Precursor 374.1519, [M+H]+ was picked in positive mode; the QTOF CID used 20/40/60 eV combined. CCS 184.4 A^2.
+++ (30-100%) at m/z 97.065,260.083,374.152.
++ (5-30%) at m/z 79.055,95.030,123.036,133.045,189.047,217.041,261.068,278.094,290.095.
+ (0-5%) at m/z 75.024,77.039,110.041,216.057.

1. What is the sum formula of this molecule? C19H20FN3O4
2. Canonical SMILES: O=C(c1ccc(=O)n(-c2ccccc2F)n1)N1CCOC2(CCCOC2)C1
